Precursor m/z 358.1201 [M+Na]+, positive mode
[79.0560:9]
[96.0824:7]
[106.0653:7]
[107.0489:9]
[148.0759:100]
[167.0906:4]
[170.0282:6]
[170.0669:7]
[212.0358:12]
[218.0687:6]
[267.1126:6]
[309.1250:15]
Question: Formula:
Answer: C16H21N3O3S
Question: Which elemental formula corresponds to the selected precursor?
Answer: C16H21N3NaO3S+
Question: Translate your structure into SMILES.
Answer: O=S(=O)(c1ccc(C)c(NC(C)=O)c1)N(C)C(C)(C#N)C1CC1
Question: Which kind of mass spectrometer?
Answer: Bruker timsTOF Pro 2
Question: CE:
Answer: 40 eV
Question: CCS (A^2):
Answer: 263.1
